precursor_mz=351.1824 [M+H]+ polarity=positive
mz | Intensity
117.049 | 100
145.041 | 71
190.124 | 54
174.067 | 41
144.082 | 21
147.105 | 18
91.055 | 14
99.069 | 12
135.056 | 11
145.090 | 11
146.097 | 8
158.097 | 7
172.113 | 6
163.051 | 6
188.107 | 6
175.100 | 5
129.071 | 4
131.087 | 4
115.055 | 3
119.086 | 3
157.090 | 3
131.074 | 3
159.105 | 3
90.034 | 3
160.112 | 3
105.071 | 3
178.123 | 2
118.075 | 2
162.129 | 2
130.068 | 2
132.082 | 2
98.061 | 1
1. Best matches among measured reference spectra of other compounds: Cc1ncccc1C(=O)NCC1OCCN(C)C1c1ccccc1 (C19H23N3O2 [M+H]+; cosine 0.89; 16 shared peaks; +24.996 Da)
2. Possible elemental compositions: C20H22N4O2 (+2.4 ppm), C16H27FO7 (+3.0 ppm), C13H19FN10O (+6.8 ppm), C18H32Cl2O2 (-8.0 ppm), C13H27N4O5P (+9.2 ppm); 45 CHNOPSFCl formulas within 10 ppm
3. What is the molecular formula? C20H22N4O2
4. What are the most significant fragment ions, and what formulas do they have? 190.124 C12H16NO+, 174.067 C9H8N3O+, 147.105 C10H13N+, 145.041 C8H5N2O+, 144.082 C10H10N+
5. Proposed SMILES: Cc1nc(C(=O)NCC2OCCN(C)C2c2ccccc2)ccc1C#N
6. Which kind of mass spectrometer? Bruker timsTOF Pro 2
7. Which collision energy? 40 eV
8. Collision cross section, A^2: 192.0
